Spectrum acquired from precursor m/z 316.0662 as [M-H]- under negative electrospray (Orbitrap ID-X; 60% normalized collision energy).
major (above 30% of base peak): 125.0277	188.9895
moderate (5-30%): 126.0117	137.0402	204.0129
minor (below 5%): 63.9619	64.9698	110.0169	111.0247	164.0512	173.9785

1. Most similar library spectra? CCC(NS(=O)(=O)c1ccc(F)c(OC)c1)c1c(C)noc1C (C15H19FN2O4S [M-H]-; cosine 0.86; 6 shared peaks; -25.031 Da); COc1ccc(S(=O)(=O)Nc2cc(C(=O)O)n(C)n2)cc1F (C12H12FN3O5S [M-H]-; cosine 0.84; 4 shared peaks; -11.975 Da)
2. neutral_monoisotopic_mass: 317.0733
3. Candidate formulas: C13H16FNO5S (+0.5 ppm), C10H21Cl2N3O2S (+1.0 ppm), C12H14F2N3O3P (-1.9 ppm), C15H18Cl2FNO (-4.6 ppm); 27 CHNOPSFCl formulas within 5 ppm
4. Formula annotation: C13H16FNO5S
5. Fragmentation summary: 110.0169 C6H3FO-; 63.9619 O2S-
6. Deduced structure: COc1ccc(S(=O)(=O)NC2CCC(C(=O)O)C2)cc1F
